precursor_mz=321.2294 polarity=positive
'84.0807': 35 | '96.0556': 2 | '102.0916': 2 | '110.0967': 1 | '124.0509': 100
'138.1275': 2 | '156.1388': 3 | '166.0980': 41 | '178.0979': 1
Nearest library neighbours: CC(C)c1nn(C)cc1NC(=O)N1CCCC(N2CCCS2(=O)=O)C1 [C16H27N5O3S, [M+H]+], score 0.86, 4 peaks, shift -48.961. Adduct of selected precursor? [M+H]+. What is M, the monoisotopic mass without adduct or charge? 320.2212. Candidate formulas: C15H33N2O3P (-2.4 ppm), C17H28N4O2 (+2.8 ppm), C12H26F2N8 (-8.5 ppm), C22H28N2 (-9.8 ppm); 12 CHNOPSFCl formulas within 10 ppm. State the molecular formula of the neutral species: C17H28N4O2. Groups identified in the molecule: urea, piperidine, pyrazole. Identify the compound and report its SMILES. CC(C)n1nc(NC(=O)N2CCC(OC3CCC3)CC2)cc1C. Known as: 4-cyclobutoxy-N-[5-methyl-1-(propan-2-yl)-1H-pyrazol-3-yl]piperidine-1-carboxamide. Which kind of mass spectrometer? Bruker timsTOF Pro 2. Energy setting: 40 eV. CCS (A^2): 188.0.
